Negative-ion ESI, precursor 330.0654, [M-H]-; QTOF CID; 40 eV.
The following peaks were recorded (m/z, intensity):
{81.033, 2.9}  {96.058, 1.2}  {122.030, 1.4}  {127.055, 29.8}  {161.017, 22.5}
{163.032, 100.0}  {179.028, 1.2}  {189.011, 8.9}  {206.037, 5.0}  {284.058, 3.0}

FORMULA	C16H14ClN3O3
SMILES	c1c(Cl)ccc2c1CC1C(C(=O)Nc3ccn(CC(=O)O)n3)C21
